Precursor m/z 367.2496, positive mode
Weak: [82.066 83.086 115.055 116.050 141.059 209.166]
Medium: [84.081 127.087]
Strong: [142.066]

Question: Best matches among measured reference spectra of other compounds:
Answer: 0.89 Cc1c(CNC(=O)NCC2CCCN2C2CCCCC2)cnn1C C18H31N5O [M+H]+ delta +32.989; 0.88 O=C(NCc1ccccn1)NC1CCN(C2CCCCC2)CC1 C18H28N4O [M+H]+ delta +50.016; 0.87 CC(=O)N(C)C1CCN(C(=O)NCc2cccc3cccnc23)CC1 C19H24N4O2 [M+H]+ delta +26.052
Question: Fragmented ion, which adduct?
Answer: [M+H]+
Question: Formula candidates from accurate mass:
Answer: C22H30N4O (+1.0 ppm), C22H38S2 (+2.3 ppm), C14H34N6O3S (+2.8 ppm), C17H30F4N4 (+4.5 ppm); 27 CHNOPSFCl formulas within 10 ppm
Question: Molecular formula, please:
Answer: C22H30N4O
Question: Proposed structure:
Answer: O=C(NCc1cccc2cccnc12)NC1CCN(C2CCCCC2)CC1
Question: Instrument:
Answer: Bruker timsTOF Pro 2
Question: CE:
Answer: 60 eV
Question: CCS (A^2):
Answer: 192.0
